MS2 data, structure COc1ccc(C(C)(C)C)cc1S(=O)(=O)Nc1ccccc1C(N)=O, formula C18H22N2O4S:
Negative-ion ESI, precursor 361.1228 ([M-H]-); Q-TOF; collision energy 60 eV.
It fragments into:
medium: [91.043 [C6H5N-] / 92.050 [C6H6N-] / 148.053 / 149.061 / 164.085 / 181.053 / 220.113 / 249.103 / 270.059 / 313.065 [C16H13N2O3S-]]
large: [117.046 [C7H5N2-] / 132.058 / 206.098 / 222.092 / 224.108 / 238.123]
